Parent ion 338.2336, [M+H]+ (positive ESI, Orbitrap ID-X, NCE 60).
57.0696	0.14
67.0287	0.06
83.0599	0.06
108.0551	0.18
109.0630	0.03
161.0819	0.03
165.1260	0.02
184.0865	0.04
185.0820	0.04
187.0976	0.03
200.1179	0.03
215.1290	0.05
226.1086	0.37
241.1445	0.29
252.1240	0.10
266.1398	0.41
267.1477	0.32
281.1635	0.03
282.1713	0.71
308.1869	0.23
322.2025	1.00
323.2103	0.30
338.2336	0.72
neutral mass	337.2266
candidate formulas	C16H32FNO5 (-0.4 ppm), C20H27N5 (-1.0 ppm), C19H31NO4 (+3.0 ppm), C17H33F2NOS (+3.7 ppm); 7 CHNOPSFCl formulas within 5 ppm
formula	C20H27N5
fragments	323.2103 C19H25N5+, 322.2025 C19H24N5+, 308.1869 C18H22N5+, 282.1713 C16H20N5+, 267.1477 C15H17N5+, 266.1398 C15H16N5+, 226.1086 C12H12N5+, 57.0696 C4H9+
smiles	CCCCNc1cc(C)nc2nc(-c3ccc(C(C)(C)C)cc3)nn12
